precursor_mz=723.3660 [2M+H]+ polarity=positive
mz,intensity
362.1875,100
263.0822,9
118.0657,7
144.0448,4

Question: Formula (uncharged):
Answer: C22H23N3O2
Question: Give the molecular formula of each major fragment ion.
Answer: 362.1875 C22H24N3O2+; 263.0822 C16H11N2O2+; 118.0657 C8H8N+
Question: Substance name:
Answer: N-[4-(4-methylpiperidine-1-carbonyl)phenyl]indolizine-2-carboxamide
Question: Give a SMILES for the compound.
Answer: CC1CCN(C(=O)c2ccc(NC(=O)c3cc4ccccn4c3)cc2)CC1
Question: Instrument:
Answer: Bruker timsTOF Pro 2
Question: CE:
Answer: stepped 20/40/60 eV
Question: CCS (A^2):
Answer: 281.6
